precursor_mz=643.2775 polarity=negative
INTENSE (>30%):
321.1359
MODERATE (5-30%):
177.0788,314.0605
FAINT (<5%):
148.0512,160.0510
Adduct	[2M-H]-
Formula	C18H18N4O2
Fragments	321.1359 C18H17N4O2-; 177.0788 C8H9N4O-; 148.0512 C7H6N3O-
Smiles	O=C(NCCc1nnc(-c2ccco2)[nH]1)C1CC1c1ccccc1
Instrument	Bruker timsTOF Pro 2
Collision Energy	20/40/60 eV combined
Ccs	245.4
